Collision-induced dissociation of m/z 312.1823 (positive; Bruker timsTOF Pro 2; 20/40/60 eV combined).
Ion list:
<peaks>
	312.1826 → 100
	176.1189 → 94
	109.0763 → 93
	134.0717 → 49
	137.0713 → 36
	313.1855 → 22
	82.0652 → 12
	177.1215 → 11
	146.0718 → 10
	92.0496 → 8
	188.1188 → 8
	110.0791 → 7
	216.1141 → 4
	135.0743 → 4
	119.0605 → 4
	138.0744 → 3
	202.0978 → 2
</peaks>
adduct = [M+H]+
formula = C17H21N5O
groups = amide, benzene ring, imidazole, pyrazole
smiles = CCCn1c(NC(=O)Cn2nc(C)cc2C)nc2ccccc21
